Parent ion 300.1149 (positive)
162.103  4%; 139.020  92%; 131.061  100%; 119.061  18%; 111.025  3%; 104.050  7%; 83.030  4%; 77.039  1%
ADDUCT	[M+H]+
FORMULA	C16H14FN3O2
PRECURSOR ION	C16H15FN3O2+
FRAGMENTS	139.020 C7H4FO2+, 111.025 C6H4FO+, 83.030 C5H4F+
SMILES	c1(C(=O)N(C)Cc2nc3ccccc3[nH]2)ccc(O)cc1F
NAME	N-[(1H-1,3-benzodiazol-2-yl)methyl]-2-fluoro-4-hydroxy-N-methylbenzamide
INSTRUMENT	Bruker timsTOF Pro 2
COLLISION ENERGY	40 eV
CCS	170.5
